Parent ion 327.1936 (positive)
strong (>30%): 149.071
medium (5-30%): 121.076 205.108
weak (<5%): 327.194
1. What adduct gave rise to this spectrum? [M+H]+
2. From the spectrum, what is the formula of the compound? C17H22N6O
3. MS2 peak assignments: 205.108 C10H13N4O+, 149.071 C8H9N2O+, 121.076 C7H9N2+
4. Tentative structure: Cn1ncc(C(=O)N2CCCC(c3ccnc(N)n3)C2)c1C1CC1
5. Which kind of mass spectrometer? Orbitrap ID-X
6. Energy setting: NCE 30%
